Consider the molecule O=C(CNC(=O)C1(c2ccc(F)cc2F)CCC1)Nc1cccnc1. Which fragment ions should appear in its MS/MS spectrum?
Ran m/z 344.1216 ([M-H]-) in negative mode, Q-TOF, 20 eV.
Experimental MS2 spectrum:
peakList = [(296.084, 1.00, "C16H11FN3O2-"), (324.116, 0.80, "C18H15FN3O2-"), (176.052, 0.30), (204.083, 0.24, "C12H11FNO-"), (160.051, 0.08, "C8H6N3O-"), (230.063, 0.05, "C13H9FNO2-"), (202.031, 0.03, "C11H5FNO2-")]
